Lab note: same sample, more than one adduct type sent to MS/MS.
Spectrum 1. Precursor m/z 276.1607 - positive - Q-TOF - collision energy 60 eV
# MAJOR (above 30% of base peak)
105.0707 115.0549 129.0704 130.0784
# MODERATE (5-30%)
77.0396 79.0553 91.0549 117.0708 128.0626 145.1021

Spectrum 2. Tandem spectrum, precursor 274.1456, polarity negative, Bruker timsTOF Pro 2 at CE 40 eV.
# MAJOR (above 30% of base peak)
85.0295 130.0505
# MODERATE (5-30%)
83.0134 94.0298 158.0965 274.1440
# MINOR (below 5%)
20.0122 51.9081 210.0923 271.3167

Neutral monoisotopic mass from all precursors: 275.1534 from 276.1607 as [M+H]+; 275.1529 from 274.1456 as [M-H]-.
1. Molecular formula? C16H21NO3
2. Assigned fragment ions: from the [M+H]+ precursor, 145.1021 C11H13+, 130.0784 C10H10+, 129.0704 C10H9+, 115.0549 C9H7+, 105.0707 C8H9+
3. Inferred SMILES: Cc1ccc2c(c1)C(NC(=O)C1(O)CCOC1)CCC2
